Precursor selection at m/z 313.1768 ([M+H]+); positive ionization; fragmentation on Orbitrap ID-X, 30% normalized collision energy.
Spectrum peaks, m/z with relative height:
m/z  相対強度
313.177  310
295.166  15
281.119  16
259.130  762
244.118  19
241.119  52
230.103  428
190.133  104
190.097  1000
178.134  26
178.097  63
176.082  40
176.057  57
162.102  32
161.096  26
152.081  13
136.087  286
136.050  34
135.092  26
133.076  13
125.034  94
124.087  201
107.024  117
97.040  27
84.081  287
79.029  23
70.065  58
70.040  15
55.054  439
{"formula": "C16H20N6O", "name": "2-{2-[4-(CYCLOPROPYLMETHYL)-4H-1,2,4-TRIAZOL-3-YL]PIPERIDINE-1-CARBONYL}PYRAZINE", "smiles": "O=C(c1cnccn1)N1CCCCC1c1nncn1CC1CC1"}
